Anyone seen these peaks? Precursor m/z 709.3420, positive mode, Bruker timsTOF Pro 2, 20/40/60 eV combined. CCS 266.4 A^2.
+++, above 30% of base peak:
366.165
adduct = [2M+Na]+
formula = C16H21N7O2
fragments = 366.165 C16H21N7NaO2+
